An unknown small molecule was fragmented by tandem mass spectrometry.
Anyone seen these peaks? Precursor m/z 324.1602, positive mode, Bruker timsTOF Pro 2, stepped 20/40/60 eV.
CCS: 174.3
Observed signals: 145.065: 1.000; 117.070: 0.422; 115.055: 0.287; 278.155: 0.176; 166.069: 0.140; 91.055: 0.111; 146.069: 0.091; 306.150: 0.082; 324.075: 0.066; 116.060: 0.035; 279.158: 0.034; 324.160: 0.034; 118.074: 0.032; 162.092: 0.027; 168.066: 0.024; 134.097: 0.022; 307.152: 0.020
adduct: [M+H]+
formula: C20H21NO3
groups: carboxylic acid; amide; benzene ring
smiles: C1CCc2c1cccc2C(=O)NCC(C)(C(=O)O)c1ccccc1
